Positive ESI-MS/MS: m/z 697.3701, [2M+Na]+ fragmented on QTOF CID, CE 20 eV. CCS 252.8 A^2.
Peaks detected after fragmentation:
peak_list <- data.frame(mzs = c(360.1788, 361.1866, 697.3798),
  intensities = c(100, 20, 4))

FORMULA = C19H23N5O
